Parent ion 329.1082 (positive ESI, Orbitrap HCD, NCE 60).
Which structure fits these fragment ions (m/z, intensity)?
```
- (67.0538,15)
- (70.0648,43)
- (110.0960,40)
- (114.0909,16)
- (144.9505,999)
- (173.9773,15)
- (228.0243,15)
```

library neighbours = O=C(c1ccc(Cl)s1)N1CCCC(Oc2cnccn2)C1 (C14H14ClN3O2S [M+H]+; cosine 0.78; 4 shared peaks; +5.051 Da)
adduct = [M+H]+
formula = C15H21ClN2O2S
rdbe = 6
groups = amide; methoxy; tertiary amine; piperidine; pyrrolidine; thiophene; aryl chloride
smiles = COC1CCN(C2CCN(C(=O)c3ccc(Cl)s3)CC2)C1
